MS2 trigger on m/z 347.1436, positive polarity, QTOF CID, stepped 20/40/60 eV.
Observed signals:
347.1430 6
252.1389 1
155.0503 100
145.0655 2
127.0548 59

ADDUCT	[M+H]+
FORMULA	C18H22N2O3S
GROUPS	amide, sulfonamide, benzene ring, piperidine
SMILES	c1(C(=O)N2CCCCC2CNS(C)(=O)=O)ccc2ccccc2c1
NAME	N-{[1-(naphthalene-2-carbonyl)piperidin-2-yl]methyl}methanesulfonamide
